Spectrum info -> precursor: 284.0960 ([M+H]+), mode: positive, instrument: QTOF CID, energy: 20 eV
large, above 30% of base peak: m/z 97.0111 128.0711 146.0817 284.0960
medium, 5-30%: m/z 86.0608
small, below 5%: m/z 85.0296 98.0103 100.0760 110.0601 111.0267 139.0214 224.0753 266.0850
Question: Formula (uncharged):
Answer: C13H17NO4S
Question: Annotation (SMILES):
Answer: O=C(O)CC1CN(C(=O)CCc2cccs2)CCO1
